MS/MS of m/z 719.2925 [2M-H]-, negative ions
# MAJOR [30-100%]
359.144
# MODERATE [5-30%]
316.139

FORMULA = C19H24N2O3S
FRAGMENTS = 316.139 C18H22NO2S-
GROUPS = amide; sulfonamide; benzene ring
SMILES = CC(C)C(CNS(=O)(=O)c1cccc(C(N)=O)c1)Cc1ccccc1
NAME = 3-[(2-benzyl-3-methylbutyl)sulfamoyl]benzamide
INSTRUMENT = Bruker timsTOF Pro 2
COLLISION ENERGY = stepped 20/40/60 eV
CCS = 258.3
